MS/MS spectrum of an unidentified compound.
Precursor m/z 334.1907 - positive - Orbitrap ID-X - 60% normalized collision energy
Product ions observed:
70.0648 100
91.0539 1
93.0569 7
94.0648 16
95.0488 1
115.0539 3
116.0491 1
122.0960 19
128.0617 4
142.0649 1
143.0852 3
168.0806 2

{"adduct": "[M+H]+", "formula": "C21H23N3O", "groups": "nitrile; urea; benzene ring; pyrrolidine", "smiles": "CCc1ccc(NC(=O)N2CCCC2C(C#N)c2ccccc2)cc1"}
